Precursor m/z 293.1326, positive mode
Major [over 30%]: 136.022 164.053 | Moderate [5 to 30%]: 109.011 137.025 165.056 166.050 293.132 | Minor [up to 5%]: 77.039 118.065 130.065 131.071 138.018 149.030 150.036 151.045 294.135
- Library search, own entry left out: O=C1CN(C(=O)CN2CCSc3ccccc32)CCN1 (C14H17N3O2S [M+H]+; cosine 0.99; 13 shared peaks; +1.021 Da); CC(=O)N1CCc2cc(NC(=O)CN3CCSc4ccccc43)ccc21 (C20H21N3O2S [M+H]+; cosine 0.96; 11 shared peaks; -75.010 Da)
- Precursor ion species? [M+H]+
- What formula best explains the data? C15H20N2O2S
- Deduce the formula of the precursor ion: C15H21N2O2S+
- Are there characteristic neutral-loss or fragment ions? 77.039 = phenyl
- SMILES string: CC1CN(C(=O)CN2CCSc3ccccc32)CCO1
- Instrument: Bruker timsTOF Pro 2
- Collision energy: stepped 20/40/60 eV
- CCS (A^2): 169.6
